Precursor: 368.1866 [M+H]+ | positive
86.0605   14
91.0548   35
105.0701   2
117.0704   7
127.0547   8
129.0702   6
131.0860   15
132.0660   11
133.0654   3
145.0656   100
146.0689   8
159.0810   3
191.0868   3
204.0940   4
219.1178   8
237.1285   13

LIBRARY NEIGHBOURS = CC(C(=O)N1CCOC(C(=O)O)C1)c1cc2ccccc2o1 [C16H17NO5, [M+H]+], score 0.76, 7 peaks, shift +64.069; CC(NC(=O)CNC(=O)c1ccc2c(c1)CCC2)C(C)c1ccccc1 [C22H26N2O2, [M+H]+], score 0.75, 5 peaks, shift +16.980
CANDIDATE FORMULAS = C15H25N7O2S (+0.8 ppm), C22H25NO4 (+2.6 ppm), C22H26ClN3 (-6.0 ppm), C11H25N7O7 (-6.1 ppm), C12H26F5N5S (-9.8 ppm); 53 CHNOPSFCl formulas within 10 ppm
FORMULA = C22H25NO4
DIAGNOSTIC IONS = 91.0548 = benzyl/tropylium
SMILES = O=C(O)C1COCCN1C(=O)CC(Cc1ccccc1)Cc1ccccc1
INSTRUMENT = Bruker timsTOF Pro 2
COLLISION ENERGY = 40 eV
CCS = 181.9
